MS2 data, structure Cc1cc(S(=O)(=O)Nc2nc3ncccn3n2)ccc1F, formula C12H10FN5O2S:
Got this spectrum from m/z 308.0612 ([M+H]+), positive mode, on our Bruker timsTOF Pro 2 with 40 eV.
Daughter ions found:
| Peak m/z | Int. | label |
| ----- | ----- | ----- |
| 135.054 | 100 |  |
| 149.051 | 21 |  |
| 109.045 | 11 | C7H6F+ |
| 242.084 | 10 |  |
| 201.070 | 7 |  |
| 95.048 | 3 |  |
| 134.046 | 2 | C5H4N5+ |
| 80.037 | 2 |  |
| 97.045 | 2 | C6H6F+ |
| 198.009 | 2 | C5H4N5O2S+ |
CCS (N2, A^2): 166.1
